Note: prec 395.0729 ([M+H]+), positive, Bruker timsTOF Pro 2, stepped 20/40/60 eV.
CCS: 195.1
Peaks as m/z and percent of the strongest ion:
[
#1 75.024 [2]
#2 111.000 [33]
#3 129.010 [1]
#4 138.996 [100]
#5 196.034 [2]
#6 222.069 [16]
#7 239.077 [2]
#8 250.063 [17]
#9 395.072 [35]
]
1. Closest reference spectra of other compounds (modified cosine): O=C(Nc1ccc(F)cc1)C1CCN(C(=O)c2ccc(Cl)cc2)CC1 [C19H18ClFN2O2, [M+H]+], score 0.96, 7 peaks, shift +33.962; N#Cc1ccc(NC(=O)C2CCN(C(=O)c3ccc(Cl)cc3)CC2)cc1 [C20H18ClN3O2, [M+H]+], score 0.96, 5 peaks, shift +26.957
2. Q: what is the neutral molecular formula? C19H17Cl2FN2O2
3. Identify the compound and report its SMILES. C(=O)(Nc1ccc(F)c(Cl)c1)C1CCN(C(=O)c2ccc(Cl)cc2)CC1
